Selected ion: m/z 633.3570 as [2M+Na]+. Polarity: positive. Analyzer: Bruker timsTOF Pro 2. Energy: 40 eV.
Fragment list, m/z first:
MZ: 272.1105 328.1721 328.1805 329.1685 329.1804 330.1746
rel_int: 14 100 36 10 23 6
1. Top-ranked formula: C15H23N5O2
